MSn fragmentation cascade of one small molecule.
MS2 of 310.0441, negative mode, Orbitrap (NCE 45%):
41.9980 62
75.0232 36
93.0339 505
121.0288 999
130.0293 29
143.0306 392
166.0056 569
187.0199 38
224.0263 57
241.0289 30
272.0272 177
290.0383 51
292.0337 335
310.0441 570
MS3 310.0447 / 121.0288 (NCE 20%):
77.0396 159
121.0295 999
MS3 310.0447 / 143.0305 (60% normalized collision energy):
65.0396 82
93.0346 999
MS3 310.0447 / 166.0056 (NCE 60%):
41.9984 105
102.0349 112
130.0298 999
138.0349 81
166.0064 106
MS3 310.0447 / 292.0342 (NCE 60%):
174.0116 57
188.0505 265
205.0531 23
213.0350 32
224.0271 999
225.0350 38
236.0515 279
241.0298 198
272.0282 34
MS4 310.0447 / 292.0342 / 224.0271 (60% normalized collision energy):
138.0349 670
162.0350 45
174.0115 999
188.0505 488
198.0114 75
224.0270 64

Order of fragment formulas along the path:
C15H11ClF2NO2-, minus C8H6ClF2N gives C7H5O2-
C15H11ClF2NO2-, minus C7H6F2O gives C8H5ClNO-
C15H11ClF2NO2-, minus H2O gives C15H9ClF2NO-, minus CH2F2O gives C14H7ClN-
adduct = [M-H]-
formula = C15H12ClF2NO2
name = N-(5-chloro-2-methylphenyl)-4-(difluoromethoxy)benzamide
smiles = Cc1ccc(Cl)cc1NC(=O)c1ccc(OC(F)F)cc1
